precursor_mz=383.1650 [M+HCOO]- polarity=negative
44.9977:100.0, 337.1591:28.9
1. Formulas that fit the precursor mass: C17H26N2O3S (+1.1 ppm), C12H27ClN6OS (+3.7 ppm), C11H27N6O2PS (+4.2 ppm), C16H31ClO3S (-4.3 ppm), C13H25F2N4O2P (-4.5 ppm); 23 CHNOPSFCl formulas within 5 ppm
2. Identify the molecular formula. C17H26N2O3S
3. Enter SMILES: CCC(NC(=O)C1CCCN(S(C)(=O)=O)C1)c1ccc(C)cc1
4. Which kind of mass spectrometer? Orbitrap ID-X
5. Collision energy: NCE 15%
